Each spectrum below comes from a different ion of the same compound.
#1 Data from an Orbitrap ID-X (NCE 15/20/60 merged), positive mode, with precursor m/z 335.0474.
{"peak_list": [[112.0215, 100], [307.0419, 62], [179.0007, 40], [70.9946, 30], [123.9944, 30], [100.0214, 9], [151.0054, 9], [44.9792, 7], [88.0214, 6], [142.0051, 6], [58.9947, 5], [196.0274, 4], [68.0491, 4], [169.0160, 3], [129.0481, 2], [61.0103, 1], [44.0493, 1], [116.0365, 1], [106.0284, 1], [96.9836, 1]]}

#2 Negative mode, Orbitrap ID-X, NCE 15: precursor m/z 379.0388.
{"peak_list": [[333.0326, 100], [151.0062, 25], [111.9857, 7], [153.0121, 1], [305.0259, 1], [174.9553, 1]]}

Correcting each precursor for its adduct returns 334.0401 from 335.0474 as [M+H]+; 334.0406 from 379.0388 as [M+HCOO]-.
What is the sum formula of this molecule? C13H11ClN6OS. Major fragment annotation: from the [M+HCOO]- precursor, 333.0326 C13H10ClN6OS-. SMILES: c1nc(C)sc1CNC(=O)c1ccc(-n2cnnn2)cc1Cl.
